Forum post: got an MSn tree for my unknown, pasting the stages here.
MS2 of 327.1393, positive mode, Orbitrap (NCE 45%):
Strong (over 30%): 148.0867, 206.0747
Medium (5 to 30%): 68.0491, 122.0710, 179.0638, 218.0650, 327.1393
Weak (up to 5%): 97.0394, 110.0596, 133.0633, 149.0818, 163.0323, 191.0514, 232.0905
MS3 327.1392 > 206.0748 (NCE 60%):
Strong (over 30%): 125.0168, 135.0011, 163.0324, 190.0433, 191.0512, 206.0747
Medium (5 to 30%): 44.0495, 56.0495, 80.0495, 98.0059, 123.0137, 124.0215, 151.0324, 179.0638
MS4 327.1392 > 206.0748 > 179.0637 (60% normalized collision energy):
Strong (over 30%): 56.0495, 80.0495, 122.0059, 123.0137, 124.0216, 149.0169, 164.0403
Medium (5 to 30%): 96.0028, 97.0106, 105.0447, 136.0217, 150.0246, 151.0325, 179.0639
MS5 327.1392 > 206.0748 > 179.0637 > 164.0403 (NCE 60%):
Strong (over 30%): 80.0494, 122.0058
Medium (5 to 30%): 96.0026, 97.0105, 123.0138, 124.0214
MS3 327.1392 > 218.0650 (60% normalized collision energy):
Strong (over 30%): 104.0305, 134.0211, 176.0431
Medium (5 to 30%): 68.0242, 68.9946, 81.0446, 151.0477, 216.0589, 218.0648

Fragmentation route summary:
C16H19N6S+ -(C6H7N3)-> C10H12N3S+ -(CHN)-> C9H11N2S+ -(CH3)-> C8H8N2S+
Determine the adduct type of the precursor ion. [M+H]+. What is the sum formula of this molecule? C16H18N6S. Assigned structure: c12ccsc1nc(CC)nc2N1CCN(c2ncccn2)CC1.
